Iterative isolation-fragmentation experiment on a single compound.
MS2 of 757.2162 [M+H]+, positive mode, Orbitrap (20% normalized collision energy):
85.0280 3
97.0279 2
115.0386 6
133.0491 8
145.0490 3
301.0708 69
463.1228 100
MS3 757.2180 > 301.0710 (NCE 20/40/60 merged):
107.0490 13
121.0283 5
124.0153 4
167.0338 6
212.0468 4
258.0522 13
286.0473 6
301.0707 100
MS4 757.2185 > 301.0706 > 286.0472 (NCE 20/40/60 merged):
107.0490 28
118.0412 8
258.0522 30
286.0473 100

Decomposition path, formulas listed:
C33H41O20+ -(C17H28O14)-> C16H13O6+ -(CH3)-> C15H10O6+
formula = C33H40O20
class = Phenylpropanoids and polyketides / Flavonoids
name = Complanatoside b
smiles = COc1cc(O)c2c(=O)c(OC3OC(CO)C(O)C(O)C3OC3OCC(O)(CO)C3O)c(-c3ccc(OC4OC(CO)C(O)C(O)C4O)cc3)oc2c1
reported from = Astragalus complanatus
